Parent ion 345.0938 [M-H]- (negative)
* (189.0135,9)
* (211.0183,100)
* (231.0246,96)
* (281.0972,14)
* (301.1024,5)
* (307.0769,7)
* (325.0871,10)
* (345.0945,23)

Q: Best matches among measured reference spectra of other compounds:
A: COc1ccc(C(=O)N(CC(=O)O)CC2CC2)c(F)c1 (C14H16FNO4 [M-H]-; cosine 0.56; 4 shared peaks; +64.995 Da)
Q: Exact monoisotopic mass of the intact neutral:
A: 346.0999
Q: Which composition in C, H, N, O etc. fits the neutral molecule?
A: C14H19FN2O5S
Q: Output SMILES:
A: S(=O)(=O)(NC(C)(C)CCC(=O)O)c1ccc(F)c(NC(C)=O)c1
Q: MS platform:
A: Orbitrap ID-X
Q: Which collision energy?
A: NCE 30%
